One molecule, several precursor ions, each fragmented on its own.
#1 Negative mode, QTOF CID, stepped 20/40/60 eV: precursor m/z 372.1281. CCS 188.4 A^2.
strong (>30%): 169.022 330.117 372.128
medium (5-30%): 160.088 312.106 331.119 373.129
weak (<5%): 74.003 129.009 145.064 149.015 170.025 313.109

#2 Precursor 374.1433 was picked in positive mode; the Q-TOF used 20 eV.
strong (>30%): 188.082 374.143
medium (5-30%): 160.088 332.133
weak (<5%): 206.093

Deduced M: 373.1354 from 372.1281 as [M-H]-, 373.1360 from 374.1433 as [M+H]+.
{"formula": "C18H17F2N5O2", "fragments": "from the [M+H]+ precursor, 332.133 C16H16F2N5O+; 188.082 C10H10N3O+", "smiles": "CC(=O)Nc1cc(F)c(F)cc1NC(=O)c1cc(C)nc2c1c(C)nn2C"}
